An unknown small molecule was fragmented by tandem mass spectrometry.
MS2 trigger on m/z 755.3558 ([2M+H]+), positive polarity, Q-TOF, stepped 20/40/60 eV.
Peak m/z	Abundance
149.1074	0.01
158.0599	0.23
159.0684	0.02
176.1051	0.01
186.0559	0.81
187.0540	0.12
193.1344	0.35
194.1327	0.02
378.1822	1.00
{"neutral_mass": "377.1739", "precursor_ion": "C44H47N6O6+", "fragments": "378.1822 C22H24N3O3+; 193.1344 C11H17N2O+; 186.0559 C11H8NO2+", "formula": "C22H23N3O3", "rdbe": "13", "groups": "amide, aniline nitrogen, benzene ring, pyridine, morpholine", "smiles": "Cc1c(NC(=O)Cc2cc3ccccc3[nH]c2=O)cccc1N1CCOCC1"}
